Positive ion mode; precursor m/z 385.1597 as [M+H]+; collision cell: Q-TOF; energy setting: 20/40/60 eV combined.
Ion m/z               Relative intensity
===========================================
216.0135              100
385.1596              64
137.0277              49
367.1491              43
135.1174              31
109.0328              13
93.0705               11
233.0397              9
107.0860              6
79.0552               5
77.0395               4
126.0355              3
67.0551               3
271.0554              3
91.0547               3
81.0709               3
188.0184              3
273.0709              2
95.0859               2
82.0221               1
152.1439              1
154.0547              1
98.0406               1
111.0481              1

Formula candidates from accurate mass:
C18H25FN2O4S (+1.3 ppm), C20H26ClFO4 (+5.4 ppm), C15H25N6O2PS (+7.0 ppm); 112 CHNOPSFCl formulas within 10 ppm
Elemental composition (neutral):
C18H25FN2O4S
What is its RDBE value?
7
Structure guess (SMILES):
CS(=O)(=O)Nc1cc(C(=O)NCC2CCC3(CCCCC3)O2)ccc1F
Identity:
4-fluoro-3-methanesulfonamido-N-({1-oxaspiro[4.5]decan-2-yl}methyl)benzamide
